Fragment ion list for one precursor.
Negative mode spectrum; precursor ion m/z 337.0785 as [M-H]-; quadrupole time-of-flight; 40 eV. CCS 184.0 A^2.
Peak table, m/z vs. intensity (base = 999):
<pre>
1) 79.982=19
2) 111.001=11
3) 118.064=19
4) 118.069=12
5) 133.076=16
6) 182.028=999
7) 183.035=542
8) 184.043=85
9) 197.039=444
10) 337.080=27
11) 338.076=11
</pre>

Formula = C16H19ClN2O2S
Smiles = CC(c1cccc(S(N)(=O)=O)c1)N(C)Cc1ccc(Cl)cc1
